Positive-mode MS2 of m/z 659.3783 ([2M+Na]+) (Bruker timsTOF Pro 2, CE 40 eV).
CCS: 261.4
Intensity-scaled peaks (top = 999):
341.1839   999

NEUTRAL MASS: 318.1943
FORMULA: C18H26N2O3
PRECURSOR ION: C36H52N4NaO6+
FRAGMENTS: 341.1839 C18H26N2NaO3+
RDBE: 7
